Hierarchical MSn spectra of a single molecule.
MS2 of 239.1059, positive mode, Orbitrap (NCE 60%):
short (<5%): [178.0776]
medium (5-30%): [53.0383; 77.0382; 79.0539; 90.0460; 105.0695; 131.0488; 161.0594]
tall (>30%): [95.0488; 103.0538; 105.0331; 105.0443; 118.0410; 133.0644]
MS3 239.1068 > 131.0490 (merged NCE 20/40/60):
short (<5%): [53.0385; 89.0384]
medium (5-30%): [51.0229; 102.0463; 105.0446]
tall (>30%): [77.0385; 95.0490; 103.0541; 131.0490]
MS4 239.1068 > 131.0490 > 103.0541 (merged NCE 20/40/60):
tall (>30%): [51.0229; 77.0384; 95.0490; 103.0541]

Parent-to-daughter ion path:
C16H15O2+ -(C7H8O)-> C9H7O+ -(CO)-> C8H7+
Adduct	[M+H]+
Formula	C16H14O2
Class	Linear 1,3-diarylpropanoids
Smiles	COc1ccc(C=CC(=O)c2ccccc2)cc1
Name	4-Methoxychalcone
Reported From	Ficus lyrata
